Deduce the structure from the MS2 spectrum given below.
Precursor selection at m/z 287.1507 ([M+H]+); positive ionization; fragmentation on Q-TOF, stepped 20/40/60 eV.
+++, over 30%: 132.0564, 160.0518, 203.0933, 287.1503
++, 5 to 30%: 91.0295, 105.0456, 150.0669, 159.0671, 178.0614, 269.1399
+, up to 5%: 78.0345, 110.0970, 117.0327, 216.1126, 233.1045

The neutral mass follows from [M+H]+ as 287.1507 - 1.0073 = 286.1434 Da.
Candidates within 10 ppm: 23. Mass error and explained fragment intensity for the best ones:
C7H20ClFN8O +0.6 ppm, 51%
C8H18N10S -0.8 ppm, 47%
C15H18N4O2 +1.6 ppm, 100%
C10H19ClN8 +4.6 ppm, 57%
C8H15FN10O +7.0 ppm, 71%
Top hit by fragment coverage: C15H18N4O2 [+1.6 ppm, RDBE 9]
Here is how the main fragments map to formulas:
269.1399 C15H17N4O+, loss of water (H2O)
203.0933 C10H11N4O+, loss of C5H8O
160.0518 C8H6N3O+, loss of C7H13NO
159.0671 C8H7N4+, loss of C7H12O2
132.0564 C7H6N3+, loss of C8H13NO2
110.0970 C7H12N+, loss of C8H7N3O2
78.0345 C5H4N+, loss of C10H15N3O2
Candidate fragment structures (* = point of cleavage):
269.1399 *CCN(CC(*)C1CC1)C(=O)c1ccnc2c1ncn2C
160.0518 *C(=O)c1ccnc2c1ncn2C
132.0564 *c1ccnc2c1ncn2C
The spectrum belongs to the C15H18N4O2 compound Cn1cnc2c(C(=O)N3CCOC(C4CC4)C3)ccnc21.
